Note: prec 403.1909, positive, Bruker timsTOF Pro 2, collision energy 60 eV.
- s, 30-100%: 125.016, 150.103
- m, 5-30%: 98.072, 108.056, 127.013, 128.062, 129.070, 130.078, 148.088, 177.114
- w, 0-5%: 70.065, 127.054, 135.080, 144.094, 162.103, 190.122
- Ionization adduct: [M+H]+
- Suggest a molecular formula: C21H27ClN4O2
- What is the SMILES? c1(N2CCCC(NCC3(c4ccccc4Cl)CCOCC3)C2=O)ccn(C)n1
